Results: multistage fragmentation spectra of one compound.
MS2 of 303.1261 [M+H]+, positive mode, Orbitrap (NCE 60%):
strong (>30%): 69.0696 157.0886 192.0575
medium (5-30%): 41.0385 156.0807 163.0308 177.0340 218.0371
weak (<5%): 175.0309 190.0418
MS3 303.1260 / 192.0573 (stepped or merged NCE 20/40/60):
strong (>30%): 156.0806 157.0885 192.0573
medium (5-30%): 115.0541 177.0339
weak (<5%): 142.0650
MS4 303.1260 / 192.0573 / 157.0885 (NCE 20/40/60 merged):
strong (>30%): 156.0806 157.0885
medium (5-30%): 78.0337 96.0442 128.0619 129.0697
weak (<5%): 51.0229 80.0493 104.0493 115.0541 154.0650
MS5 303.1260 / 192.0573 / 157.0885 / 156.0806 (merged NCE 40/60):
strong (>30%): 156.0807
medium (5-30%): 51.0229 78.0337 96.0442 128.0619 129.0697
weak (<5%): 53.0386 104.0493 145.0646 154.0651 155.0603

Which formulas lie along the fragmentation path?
C17H20ClN2O+, minus C6H9NO gives C11H11ClN+, minus Cl gives C11H11N+, minus H gives C11H10N+
From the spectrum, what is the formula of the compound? C17H19ClN2O. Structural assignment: c1(Cl)ccc(-c2cc(C(=O)NC3CCCC3)c(C)[nH]2)cc1.
